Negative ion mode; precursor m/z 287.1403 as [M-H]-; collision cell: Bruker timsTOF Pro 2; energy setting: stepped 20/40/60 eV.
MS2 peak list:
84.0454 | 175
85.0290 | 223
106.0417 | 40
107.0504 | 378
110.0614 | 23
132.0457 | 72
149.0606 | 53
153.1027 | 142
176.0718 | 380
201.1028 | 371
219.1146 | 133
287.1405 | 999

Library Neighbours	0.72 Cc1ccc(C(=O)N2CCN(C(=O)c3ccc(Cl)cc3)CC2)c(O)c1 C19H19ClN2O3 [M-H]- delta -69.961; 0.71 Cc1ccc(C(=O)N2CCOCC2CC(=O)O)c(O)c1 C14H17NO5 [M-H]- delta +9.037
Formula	C16H20N2O3
Precursor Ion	C16H19N2O3-
Smiles	C1CN(C(=O)c2cc(C)ccc2O)CCN1C(=O)C1CC1
Name	2-(4-cyclopropanecarbonylpiperazine-1-carbonyl)-4-methylphenol
